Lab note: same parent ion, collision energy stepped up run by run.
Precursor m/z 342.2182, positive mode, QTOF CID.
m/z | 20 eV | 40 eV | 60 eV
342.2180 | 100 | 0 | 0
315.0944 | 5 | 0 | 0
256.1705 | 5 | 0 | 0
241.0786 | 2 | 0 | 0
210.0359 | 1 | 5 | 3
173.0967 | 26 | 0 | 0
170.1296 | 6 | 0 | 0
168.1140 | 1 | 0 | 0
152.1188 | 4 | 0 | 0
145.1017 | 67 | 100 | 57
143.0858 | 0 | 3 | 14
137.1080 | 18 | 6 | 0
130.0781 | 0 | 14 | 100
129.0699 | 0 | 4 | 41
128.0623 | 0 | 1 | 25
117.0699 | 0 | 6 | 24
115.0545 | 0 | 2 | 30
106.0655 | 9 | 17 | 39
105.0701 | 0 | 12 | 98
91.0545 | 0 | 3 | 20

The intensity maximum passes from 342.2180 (C20H28N3O2+) at low energy to 130.0781 (C10H10+) at high energy.
adduct	[M+H]+
fragments	173.0967 C12H13O+; 145.1017 C11H13+; 143.0858 C11H11+; 137.1080 C8H13N2+; 130.0781 C10H10+; 129.0699 C10H9+; 128.0623 C10H8+; 117.0699 C9H9+
formula	C20H27N3O2
smiles	Cc1cc(C)cc(C2(C(=O)N3CCCC(N4CCNC4=O)C3)CC2)c1
